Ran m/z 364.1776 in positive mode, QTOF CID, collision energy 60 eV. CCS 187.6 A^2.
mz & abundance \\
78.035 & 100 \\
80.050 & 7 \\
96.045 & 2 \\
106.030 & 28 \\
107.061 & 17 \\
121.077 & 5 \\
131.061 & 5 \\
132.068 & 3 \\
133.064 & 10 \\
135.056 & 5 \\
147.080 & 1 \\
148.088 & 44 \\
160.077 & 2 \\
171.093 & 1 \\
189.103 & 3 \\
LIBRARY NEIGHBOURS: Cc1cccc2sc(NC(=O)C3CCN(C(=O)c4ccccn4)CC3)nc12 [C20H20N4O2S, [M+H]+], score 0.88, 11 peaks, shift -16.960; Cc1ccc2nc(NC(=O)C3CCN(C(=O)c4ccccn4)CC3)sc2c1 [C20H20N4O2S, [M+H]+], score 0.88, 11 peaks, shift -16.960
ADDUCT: [M+H]+
CANDIDATE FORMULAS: C20H21N5O2 (+2.2 ppm), C14H23F2N5O4 (-4.1 ppm), C15H27FN3O4P (-5.5 ppm), C20H26FNO2S (+9.6 ppm); 56 CHNOPSFCl formulas within 10 ppm
FORMULA: C20H21N5O2
FRAGMENTS: 148.088 C8H10N3+, 107.061 C6H7N2+, 106.030 C6H4NO+, 80.050 C5H6N+, 78.035 C5H4N+
SMILES: Cc1n[nH]c2cc(NC(=O)C3CCN(C(=O)c4ccccn4)CC3)ccc12
NAME: N-(3-methyl-1H-indazol-6-yl)-1-(pyridine-2-carbonyl)piperidine-4-carboxamide
